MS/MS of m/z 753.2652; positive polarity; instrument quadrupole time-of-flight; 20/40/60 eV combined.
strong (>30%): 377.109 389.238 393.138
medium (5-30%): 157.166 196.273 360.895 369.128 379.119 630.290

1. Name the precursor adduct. [2M+Na]+
2. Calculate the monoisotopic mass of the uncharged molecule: 365.1376
3. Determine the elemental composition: C20H19N3O4
